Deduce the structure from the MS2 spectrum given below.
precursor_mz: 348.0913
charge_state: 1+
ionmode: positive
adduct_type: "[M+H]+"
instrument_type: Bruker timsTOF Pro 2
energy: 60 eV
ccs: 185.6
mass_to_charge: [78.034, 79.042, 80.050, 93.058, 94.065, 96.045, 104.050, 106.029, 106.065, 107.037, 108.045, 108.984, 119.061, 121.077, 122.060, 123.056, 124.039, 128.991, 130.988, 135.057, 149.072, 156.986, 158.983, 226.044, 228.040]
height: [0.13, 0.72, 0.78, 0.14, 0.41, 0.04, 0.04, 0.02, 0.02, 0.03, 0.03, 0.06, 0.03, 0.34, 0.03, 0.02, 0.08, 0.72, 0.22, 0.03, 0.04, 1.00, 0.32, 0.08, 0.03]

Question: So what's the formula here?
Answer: C17H15ClFN3O2
Question: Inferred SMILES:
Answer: O=C(c1ccncc1)N1CCN(C(=O)c2ccc(F)c(Cl)c2)CC1
